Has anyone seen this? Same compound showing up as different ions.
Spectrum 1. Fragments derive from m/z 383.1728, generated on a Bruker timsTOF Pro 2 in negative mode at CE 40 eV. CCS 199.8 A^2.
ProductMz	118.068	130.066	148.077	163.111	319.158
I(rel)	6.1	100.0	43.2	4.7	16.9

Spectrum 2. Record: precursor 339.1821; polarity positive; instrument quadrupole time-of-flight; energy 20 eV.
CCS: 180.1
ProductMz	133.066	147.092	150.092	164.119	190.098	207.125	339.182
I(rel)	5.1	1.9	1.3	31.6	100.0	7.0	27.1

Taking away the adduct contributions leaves 338.1746 from 383.1728 as [M+HCOO]-, 338.1748 from 339.1821 as [M+H]+.
- Give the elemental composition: C19H22N4O2
- Determine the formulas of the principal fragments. from the [M+HCOO]- precursor, 319.158 C19H19N4O-; 148.077 C9H10NO-; 130.066 C9H8N-; 118.068 C8H8N-
- Proposed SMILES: O=C(NC1CCN(c2ccccn2)C1)NC1c2ccccc2CC1O
